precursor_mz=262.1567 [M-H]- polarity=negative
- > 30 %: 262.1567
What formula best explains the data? C14H21N3O2
State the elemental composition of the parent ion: C14H20N3O2-
Instrument: Orbitrap ID-X
Collision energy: NCE 20%
